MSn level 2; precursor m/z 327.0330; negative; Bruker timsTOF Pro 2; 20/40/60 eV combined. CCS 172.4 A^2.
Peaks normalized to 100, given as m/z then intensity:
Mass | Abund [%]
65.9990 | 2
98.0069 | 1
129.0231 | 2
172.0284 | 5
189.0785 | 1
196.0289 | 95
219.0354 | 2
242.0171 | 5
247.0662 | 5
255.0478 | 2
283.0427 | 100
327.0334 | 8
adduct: [M-H]-
neutral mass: 328.0397
precursor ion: C12H12ClN4O3S-
neutral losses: CO2 (carbon dioxide) to 283.0427
formula: C12H13ClN4O3S
smiles: Cc1c(Cl)c(C(=O)NCCc2nc(C(=O)O)cs2)nn1C
